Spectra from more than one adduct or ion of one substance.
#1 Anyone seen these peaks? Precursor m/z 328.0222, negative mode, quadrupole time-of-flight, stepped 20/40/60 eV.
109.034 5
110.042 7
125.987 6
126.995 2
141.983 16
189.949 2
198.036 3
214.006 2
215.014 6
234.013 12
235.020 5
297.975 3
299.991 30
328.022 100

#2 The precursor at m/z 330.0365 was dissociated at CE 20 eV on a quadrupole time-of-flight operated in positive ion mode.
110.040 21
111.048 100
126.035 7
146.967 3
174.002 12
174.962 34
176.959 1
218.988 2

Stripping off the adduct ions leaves 329.0295 from 328.0222 as [M-H]-; 329.0292 from 330.0365 as [M+H]+.
FORMULA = C14H13ClFNO3S
FRAGMENTS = from the [M-H]- precursor, 299.991 C12H8ClFNO3S-, 297.975 C12H6ClFNO3S-, 125.987 C6H3ClO-, 110.042 C6H5FN-
SMILES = CCOc1ccc(Cl)cc1S(=O)(=O)Nc1ccc(F)cc1
NAME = 5-chloro-2-ethoxy-N-(4-fluorophenyl)benzene-1-sulfonamide
